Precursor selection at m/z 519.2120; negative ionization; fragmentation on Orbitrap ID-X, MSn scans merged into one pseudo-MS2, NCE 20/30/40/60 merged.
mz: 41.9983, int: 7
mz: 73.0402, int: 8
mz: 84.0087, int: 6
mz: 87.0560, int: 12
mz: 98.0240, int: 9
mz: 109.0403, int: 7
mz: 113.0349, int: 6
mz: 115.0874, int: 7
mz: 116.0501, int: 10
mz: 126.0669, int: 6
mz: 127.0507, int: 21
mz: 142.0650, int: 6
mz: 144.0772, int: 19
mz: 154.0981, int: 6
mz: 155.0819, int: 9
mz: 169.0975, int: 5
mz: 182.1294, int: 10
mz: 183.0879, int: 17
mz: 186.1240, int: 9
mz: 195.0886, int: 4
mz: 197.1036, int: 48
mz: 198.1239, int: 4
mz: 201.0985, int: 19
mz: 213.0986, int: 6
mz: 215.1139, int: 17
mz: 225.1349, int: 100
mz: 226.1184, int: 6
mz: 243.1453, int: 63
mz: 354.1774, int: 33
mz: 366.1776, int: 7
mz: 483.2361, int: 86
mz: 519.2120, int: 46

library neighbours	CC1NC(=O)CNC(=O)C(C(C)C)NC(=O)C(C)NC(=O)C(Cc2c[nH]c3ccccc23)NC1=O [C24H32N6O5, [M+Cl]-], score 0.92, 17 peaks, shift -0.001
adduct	[M+Cl]-
candidate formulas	C25H39ClFN2O2P (+0.9 ppm), C24H32N6O5 (-1.7 ppm), C26H41ClO4S (+2.5 ppm); 100 CHNOPSFCl formulas within 5 ppm
formula	C24H32N6O5
np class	Amino acids and Peptides > Oligopeptides
smiles	CC1NC(=O)C(Cc2c[nH]c3ccccc23)NC(=O)C(C)NC(=O)C(C(C)C)NC(=O)CNC1=O
name	Segetalin b
